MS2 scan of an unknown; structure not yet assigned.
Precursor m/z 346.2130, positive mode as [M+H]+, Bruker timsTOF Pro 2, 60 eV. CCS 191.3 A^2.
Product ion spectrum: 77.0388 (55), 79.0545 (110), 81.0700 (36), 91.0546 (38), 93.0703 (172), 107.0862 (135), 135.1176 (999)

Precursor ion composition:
C19H28N3O3+
Write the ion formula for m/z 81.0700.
C6H9+
Which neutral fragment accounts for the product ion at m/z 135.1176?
C9H13N3O3
Determine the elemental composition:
C19H27N3O3
Elucidated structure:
Cc1noc(C)c1NC(=O)CCNC(=O)C12CC3CC(CC(C3)C1)C2
